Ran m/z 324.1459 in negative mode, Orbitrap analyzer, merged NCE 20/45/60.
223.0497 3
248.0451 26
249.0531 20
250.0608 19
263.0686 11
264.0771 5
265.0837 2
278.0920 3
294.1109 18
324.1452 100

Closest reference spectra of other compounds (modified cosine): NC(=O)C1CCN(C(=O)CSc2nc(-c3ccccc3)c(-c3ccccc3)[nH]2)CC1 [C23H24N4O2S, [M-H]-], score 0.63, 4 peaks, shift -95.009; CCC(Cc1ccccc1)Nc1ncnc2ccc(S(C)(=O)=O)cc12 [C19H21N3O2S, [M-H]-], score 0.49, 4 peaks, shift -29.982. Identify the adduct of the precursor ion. [M-H]-. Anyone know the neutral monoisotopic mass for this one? 325.1539. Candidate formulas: C12H19F4N5O (+1.9 ppm), C17H19N5O2 (-2.1 ppm), C9H21ClFN9O (-3.0 ppm); 15 CHNOPSFCl formulas within 5 ppm. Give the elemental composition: C17H19N5O2. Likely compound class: Isoquinolines and derivatives / Isoquinoline quinones. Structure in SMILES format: NCCNc1ccc(NCCN)c2c1C(=O)c1ccncc1C2=O. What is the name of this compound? Pixantrone.
